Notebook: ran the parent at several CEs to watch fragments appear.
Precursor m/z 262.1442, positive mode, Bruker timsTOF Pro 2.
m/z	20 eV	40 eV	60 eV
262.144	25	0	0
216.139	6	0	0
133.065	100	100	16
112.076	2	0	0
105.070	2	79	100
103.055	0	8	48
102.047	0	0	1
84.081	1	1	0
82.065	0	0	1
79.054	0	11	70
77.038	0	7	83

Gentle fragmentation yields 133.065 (C9H9O+) as the main ion, while stronger fragmentation makes 105.070 (C8H9+) the main ion.
adduct: [M+H]+
formula: C15H19NO3
smiles: Cc1ccc(C(=O)N2CCC(C)(C(=O)O)C2)cc1C
name: 1-(3,4-dimethylbenzoyl)-3-methylpyrrolidine-3-carboxylic acid
